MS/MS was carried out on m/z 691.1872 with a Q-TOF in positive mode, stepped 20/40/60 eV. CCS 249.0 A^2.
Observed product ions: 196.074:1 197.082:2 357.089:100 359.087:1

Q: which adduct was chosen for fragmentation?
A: [2M+Na]+
Q: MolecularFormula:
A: C16H18N2O4S
Q: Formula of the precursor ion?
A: C32H36N4NaO8S2+
